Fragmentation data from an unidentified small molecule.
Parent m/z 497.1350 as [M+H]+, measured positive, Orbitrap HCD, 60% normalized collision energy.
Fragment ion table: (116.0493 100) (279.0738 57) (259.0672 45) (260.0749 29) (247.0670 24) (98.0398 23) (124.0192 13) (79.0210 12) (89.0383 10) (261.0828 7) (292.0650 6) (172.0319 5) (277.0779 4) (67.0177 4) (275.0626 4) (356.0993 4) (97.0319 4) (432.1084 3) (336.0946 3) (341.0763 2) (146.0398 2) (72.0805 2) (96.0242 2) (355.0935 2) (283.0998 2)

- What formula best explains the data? C24H16F4N6O2
- SMILES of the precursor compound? c1cc2c(C(=O)Nc3c(C(F)(F)F)nn(Cc4ccc(C#N)cc4)c3C)cc(C(N)=O)nc2cc1F
